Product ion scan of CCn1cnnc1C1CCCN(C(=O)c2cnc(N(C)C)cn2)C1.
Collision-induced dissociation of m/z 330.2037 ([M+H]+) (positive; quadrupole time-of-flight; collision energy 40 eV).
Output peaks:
ProductMz, Rel. Int., annotation
80.0375, 12, C4H4N2+
95.0610, 100, C5H7N2+
122.0717, 45, C6H8N3+
140.0826, 3, 
150.0666, 99, C7H8N3O+
207.1248, 3, C10H15N4O+
Ion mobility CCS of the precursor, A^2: 181.7
